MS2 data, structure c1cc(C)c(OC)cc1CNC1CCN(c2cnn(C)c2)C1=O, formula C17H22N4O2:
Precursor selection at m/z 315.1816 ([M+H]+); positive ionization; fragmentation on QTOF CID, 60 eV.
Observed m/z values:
**big peaks [30-100%]** 77.039 [C6H5+]; 79.055 [C6H7+]; 91.055 [C7H7+]; 92.062 [C7H8+]; 103.055 [C8H7+]; 105.070 [C8H9+]; 120.057 [C6H6N3+]; 135.081 [C9H11O+]
**mid-size peaks [5-30%]** 102.047 [C8H6+]; 119.050 [C8H7O+]
CCS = 185.3
